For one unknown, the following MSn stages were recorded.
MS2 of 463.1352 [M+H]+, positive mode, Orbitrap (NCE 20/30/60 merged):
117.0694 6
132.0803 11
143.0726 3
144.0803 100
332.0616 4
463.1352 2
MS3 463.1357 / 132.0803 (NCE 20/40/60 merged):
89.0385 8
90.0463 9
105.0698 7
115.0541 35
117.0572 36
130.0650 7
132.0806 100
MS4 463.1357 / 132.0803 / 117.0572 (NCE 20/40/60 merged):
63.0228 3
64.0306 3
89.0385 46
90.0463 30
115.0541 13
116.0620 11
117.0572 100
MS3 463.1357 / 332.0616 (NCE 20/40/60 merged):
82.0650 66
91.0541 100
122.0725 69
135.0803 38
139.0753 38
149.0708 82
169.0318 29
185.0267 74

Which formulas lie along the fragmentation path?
C22H27N2O5S2+, minus C13H17NO5S2 gives C9H10N+, minus CH3 gives C8H7N+
C22H27N2O5S2+, minus C9H9N gives C13H18NO5S2+
Formula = C22H26N2O5S2
Smiles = COc1ccc(S(=O)(=O)C2CS(=O)(=O)CC2NCCc2c[nH]c3ccccc23)cc1C
